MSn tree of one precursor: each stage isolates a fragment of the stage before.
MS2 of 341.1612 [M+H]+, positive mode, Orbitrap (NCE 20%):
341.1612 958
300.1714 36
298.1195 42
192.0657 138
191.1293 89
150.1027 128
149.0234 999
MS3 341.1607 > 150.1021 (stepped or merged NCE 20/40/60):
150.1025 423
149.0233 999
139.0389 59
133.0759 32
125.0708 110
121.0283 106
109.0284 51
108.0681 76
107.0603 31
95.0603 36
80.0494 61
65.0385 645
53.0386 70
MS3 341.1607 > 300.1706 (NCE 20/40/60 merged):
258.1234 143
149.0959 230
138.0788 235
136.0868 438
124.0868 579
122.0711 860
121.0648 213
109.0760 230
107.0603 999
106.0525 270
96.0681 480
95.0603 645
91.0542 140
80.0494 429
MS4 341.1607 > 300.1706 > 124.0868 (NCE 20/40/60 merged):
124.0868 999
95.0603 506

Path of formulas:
C18H21N4O3+ -(C10H9NO3)-> C8H12N3+
Question: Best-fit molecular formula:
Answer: C18H20N4O3
Question: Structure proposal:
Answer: Cc1cnc(CN2CCN(C(=O)c3ccc4c(c3)OCO4)CC2)nc1
